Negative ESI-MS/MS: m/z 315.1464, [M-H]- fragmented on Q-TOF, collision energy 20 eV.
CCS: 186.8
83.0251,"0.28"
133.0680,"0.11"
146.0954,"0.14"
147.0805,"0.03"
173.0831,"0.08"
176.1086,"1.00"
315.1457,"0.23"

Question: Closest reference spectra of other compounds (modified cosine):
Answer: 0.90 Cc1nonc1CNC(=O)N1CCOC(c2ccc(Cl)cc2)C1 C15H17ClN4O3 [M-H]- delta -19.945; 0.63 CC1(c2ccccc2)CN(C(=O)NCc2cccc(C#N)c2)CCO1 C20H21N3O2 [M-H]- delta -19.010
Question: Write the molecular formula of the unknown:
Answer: C16H20N4O3
Question: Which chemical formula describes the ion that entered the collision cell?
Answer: C16H19N4O3-
Question: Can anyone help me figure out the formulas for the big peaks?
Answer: 176.1086 C11H14NO-, 147.0805 C10H11O-, 83.0251 C3H3N2O-
Question: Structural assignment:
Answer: Cc1ccccc1C1CN(C(=O)NCc2nonc2C)CCO1
